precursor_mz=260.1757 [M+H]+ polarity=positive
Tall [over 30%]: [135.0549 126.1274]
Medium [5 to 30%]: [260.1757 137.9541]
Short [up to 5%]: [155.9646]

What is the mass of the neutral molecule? 259.1685. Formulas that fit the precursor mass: C15H21N3O (-0.1 ppm), C12H22FN3O2 (-4.6 ppm), C10H21F4N3 (+4.9 ppm). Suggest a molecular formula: C15H21N3O. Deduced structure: Cc1ccncc1NC(=O)N1CCC2(CCCC2)C1. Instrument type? Orbitrap ID-X. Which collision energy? NCE 30%.
